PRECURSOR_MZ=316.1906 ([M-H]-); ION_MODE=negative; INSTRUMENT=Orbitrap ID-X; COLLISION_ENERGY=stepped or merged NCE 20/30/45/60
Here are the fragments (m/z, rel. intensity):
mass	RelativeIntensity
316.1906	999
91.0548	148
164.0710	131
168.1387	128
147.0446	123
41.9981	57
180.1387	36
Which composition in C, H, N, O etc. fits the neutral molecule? C19H27NO3
Informative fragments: 41.9981 = cyanate
Record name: nateglinide
Deduced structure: CC(C)C1CCC(C(=O)NC(Cc2ccccc2)C(=O)O)CC1
